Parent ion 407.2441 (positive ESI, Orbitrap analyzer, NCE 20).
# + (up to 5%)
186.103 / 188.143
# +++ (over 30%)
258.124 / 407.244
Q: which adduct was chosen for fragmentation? [M+H]+. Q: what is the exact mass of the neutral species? 406.2369. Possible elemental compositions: C24H30N4O2 (-0.1 ppm), C16H34N6O4S (+1.5 ppm), C19H30F4N4O (+3.1 ppm); 29 CHNOPSFCl formulas within 5 ppm. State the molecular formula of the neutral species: C24H30N4O2. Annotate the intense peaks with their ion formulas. 258.124 C14H16N3O2+; 188.143 C13H18N+; 186.103 C11H12N3+. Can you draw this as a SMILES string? CCCCN(CCCNc1nc(C(=O)OCC)nc2ccccc12)c1ccccc1.
